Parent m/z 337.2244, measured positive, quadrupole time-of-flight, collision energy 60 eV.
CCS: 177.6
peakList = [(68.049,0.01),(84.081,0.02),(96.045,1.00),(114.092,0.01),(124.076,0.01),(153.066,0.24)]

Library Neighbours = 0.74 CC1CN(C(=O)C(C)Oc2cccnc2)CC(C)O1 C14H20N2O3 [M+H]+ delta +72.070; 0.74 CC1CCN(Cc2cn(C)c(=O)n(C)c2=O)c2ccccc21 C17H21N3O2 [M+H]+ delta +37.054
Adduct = [M+H]+
Formula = C17H28N4O3
Fragments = 153.066 C7H9N2O2+; 96.045 C5H6NO+
Smiles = COC1CC(CN2CCCC2)N(Cc2cn(C)c(=O)n(C)c2=O)C1
